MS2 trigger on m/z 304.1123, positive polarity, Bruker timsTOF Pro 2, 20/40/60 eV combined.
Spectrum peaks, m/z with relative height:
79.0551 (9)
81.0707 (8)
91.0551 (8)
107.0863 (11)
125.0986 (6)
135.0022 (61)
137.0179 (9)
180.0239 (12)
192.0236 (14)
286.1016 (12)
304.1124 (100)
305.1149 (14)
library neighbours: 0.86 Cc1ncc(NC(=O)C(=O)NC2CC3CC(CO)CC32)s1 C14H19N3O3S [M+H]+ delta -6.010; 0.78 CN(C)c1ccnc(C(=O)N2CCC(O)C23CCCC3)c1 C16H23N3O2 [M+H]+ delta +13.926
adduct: [M+H]+
neutral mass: 303.1041
candidate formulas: C23H13N (+0.7 ppm), C15H17N3O2S (+2.9 ppm), C14H19ClFNO3 (+4.2 ppm), C13H19FNO4P (+4.8 ppm), C7H13F4N7O2 (-5.5 ppm); 44 CHNOPSFCl formulas within 10 ppm
formula: C15H17N3O2S
fragments: 192.0236 C8H6N3OS+; 180.0239 C7H6N3OS+; 135.0022 C6H3N2S+
smiles: O=C(c1ncnc2ccsc12)N1CCCCC12CCOC2
name: 6-{thieno[3,2-d]pyrimidine-4-carbonyl}-2-oxa-6-azaspiro[4.5]decane
